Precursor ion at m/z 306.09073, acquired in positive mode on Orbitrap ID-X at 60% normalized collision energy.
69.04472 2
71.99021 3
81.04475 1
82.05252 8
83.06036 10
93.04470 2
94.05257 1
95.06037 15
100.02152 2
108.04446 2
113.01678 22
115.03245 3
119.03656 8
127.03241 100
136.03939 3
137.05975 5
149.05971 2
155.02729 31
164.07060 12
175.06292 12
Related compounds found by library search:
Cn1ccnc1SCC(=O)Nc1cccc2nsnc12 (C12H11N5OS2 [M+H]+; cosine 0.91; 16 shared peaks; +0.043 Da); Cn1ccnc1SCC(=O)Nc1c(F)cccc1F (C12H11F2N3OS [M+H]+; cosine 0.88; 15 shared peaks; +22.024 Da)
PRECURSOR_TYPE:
[M+H]+
Possible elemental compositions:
C14H15N3O3S (+0.1 ppm), C12H17F2N3S2 (+0.8 ppm), C9H16ClN7OS (+2.9 ppm), C8H16N7O2PS (+3.5 ppm), C11H13F2N3O5 (+3.7 ppm); 27 CHNOPSFCl formulas within 5 ppm
What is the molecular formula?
C14H15N3O3S
Lost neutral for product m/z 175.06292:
C4H7N2OS
Identify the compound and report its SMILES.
Cn1ccnc1SCC(=O)Nc1ccc2c(c1)OCCO2
